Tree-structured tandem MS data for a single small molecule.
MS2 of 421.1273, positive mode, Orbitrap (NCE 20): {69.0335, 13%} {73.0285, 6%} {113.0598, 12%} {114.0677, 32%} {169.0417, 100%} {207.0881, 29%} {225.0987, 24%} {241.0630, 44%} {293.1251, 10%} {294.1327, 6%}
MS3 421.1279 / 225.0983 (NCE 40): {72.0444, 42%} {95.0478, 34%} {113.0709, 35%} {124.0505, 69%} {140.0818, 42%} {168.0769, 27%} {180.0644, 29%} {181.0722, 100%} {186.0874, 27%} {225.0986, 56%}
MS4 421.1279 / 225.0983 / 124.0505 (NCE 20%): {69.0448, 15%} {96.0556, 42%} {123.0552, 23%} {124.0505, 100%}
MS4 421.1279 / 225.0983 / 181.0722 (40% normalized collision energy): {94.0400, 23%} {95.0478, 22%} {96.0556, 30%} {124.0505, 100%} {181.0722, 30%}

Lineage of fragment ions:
C19H22ClN4O5+, minus C10H9ClO2 gives C9H13N4O3+, minus C2H4O gives C7H9N4O2+
{"adduct": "[M+H]+", "formula": "C19H21ClN4O5", "smiles": "Cn1c(=O)c2c(ncn2CCOC(=O)C(C)(C)Oc2ccc(Cl)cc2)n(C)c1=O", "name": "Etofylline clofibrate"}
